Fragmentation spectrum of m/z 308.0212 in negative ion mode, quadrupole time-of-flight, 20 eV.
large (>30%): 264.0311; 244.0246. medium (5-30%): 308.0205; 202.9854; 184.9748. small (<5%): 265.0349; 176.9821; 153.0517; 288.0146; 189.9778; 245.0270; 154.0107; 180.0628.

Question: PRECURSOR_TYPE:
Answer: [M-H]-
Question: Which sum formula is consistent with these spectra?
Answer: C11H10F3NO4S
Question: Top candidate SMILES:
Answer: C1CN(S(=O)(=O)c2ccc(F)c(F)c2F)CC1C(=O)O
Question: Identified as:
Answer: 1-(2,3,4-trifluorobenzenesulfonyl)pyrrolidine-3-carboxylic acid
